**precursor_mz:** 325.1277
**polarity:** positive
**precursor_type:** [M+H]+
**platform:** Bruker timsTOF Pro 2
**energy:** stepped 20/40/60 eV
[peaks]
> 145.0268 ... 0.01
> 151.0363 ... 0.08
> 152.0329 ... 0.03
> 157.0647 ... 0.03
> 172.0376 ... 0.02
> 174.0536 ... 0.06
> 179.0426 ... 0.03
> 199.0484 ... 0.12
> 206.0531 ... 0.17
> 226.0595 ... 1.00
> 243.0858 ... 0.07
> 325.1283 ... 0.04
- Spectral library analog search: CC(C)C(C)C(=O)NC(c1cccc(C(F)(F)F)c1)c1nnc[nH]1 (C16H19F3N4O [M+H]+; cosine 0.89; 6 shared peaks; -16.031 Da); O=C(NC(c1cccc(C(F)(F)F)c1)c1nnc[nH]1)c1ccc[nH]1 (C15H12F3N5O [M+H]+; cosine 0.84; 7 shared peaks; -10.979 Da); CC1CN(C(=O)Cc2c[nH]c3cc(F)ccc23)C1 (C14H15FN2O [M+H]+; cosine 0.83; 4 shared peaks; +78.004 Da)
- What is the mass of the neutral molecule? 324.1198
- Best-fit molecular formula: C15H15F3N4O
- Main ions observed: 243.0858 C10H10F3N4+, 226.0595 C10H7F3N3+, 174.0536 C8H7F3N+
- Give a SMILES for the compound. O=C(CC1CC1)NC(c1cccc(C(F)(F)F)c1)c1nnc[nH]1
- So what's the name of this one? 2-cyclopropyl-N-[(4H-1,2,4-triazol-3-yl)[3-(trifluoromethyl)phenyl]methyl]acetamide
